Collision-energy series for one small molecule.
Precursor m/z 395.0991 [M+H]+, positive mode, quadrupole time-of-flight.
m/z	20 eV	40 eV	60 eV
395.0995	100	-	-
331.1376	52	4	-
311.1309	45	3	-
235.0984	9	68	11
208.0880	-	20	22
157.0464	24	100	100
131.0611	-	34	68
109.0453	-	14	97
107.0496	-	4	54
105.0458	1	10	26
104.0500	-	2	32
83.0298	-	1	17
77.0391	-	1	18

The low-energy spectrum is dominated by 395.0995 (C17H17F2N4O3S+), the high-energy spectrum by 157.0464 (C8H7F2O+).
Formula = C17H16F2N4O3S
Smiles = CCn1c(-c2ccccn2)nnc1S(=O)(=O)Cc1cccc(OC(F)F)c1
